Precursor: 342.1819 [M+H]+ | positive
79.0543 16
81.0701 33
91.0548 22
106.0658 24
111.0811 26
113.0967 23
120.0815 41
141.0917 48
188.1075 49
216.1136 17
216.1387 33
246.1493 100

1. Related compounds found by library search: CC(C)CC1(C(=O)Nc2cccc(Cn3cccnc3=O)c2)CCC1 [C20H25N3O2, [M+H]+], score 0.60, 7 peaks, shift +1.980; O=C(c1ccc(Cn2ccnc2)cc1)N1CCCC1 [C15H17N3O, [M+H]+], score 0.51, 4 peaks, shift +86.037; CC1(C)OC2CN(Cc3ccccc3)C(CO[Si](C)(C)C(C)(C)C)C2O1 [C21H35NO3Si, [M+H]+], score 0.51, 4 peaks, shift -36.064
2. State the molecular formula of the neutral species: C19H23N3O3
3. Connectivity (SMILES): COCCC1(C(=O)Nc2cccc(Cn3cccnc3=O)c2)CCC1
4. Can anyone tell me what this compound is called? 1-(2-methoxyethyl)-N-{3-[(2-oxo-1,2-dihydropyrimidin-1-yl)methyl]phenyl}cyclobutane-1-carboxamide
5. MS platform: Bruker timsTOF Pro 2
6. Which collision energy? stepped 20/40/60 eV
7. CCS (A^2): 184.8
